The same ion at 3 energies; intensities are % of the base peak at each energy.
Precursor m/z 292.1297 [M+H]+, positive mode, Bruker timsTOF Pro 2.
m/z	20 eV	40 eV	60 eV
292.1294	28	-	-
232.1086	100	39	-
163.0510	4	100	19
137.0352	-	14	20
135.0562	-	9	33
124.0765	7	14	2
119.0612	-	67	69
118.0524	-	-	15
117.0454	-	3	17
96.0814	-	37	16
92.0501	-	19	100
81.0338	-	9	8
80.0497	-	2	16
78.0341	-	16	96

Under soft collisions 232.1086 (C12H14N3O2+) leads; under hard collisions 92.0501 (C6H6N+) leads.
Question: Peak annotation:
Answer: 232.1086 C12H14N3O2+; 163.0510 C8H7N2O2+; 137.0352 C6H5N2O2+; 135.0562 C7H7N2O+; 124.0765 C7H10NO+; 119.0612 C7H7N2+; 118.0524 C7H6N2+; 117.0454 C7H5N2+
Question: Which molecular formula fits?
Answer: C14H17N3O4
Question: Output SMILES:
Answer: COC(=O)C1(NCCn2c(=O)oc3cccnc32)CCC1
Question: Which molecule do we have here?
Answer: methyl 1-[(2-{2-oxo-2H,3H-[1,3]oxazolo[4,5-b]pyridin-3-yl}ethyl)amino]cyclobutane-1-carboxylate
